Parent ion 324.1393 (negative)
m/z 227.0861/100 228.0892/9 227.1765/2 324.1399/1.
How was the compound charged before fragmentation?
[M-H]-
Molecular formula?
C15H23N3O3S
Translate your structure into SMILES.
S(=O)(=O)(NCCNC(=O)NCC1CC1)c1cc(C)ccc1C
MS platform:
Bruker timsTOF Pro 2
CE:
20 eV
CCS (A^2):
177.8
